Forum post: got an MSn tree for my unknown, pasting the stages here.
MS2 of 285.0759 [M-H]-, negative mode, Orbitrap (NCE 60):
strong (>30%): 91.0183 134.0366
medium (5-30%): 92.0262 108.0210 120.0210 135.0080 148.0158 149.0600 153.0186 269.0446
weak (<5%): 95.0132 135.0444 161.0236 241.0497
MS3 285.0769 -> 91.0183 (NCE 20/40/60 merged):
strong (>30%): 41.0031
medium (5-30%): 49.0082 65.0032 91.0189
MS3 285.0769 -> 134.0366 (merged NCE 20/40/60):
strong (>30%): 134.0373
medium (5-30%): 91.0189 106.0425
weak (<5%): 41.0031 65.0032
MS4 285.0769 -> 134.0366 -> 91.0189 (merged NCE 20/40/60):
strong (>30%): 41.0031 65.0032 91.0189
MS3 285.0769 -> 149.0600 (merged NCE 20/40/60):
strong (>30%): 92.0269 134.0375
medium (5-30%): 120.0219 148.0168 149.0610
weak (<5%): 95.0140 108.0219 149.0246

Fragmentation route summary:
C16H13O5- -(C10H10O4)-> C6H3O-
C16H13O5- -(C8H7O3)-> C8H6O2- -(C2H3O)-> C6H3O-
C16H13O5- -(C7H4O3)-> C9H9O2-
1. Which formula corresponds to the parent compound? C16H14O5
2. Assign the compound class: Phenylpropanoids and polyketides / Linear 1,3-diarylpropanoids
3. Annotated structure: COc1cc(C=CC(=O)c2ccc(O)cc2O)ccc1O
4. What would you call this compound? Homobutein
5. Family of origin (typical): Fabaceae
